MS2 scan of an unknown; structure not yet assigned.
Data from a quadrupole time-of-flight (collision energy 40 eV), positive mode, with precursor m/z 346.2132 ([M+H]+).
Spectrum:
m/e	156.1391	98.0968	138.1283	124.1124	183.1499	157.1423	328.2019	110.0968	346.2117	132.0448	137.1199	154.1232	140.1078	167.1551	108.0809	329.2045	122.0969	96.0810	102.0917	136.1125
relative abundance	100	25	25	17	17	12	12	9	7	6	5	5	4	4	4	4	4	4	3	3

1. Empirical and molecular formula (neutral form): C19H27N3O3
2. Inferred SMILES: CC(O)CN1CCC(CN(C)C(=O)COc2ccccc2C#N)CC1
